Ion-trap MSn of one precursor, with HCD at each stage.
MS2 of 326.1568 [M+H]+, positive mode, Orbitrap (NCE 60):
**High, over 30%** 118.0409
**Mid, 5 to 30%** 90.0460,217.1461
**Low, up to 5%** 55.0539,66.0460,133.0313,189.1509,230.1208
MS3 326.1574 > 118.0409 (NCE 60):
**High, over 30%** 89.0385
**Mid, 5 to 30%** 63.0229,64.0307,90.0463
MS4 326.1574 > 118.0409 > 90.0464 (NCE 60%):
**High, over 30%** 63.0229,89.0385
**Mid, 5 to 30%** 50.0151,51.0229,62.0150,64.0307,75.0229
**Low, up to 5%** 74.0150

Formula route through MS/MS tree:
C20H24NOS+ -(C12H18NS)-> C8H6O+ -(CO)-> C7H6+
1. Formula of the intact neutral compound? C20H23NOS
2. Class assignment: Benzenoids > Benzene and substituted derivatives > Benzoic acids and derivatives
3. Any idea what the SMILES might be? O=C(c1ccc(CSc2ccccc2)cc1)N1CCCCCC1
